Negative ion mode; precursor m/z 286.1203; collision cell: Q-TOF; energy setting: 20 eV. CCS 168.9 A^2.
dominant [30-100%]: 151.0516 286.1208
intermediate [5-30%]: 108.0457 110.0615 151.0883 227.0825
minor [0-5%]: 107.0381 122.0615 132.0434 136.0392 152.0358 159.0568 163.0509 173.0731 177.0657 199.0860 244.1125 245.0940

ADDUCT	[M-H]-
FORMULA	C15H17N3O3
GROUPS	amide, phenol, pyridine, pyrrolidine
SMILES	Cc1cc(C2CCCN2C(=O)c2cncc(C)c2O)on1
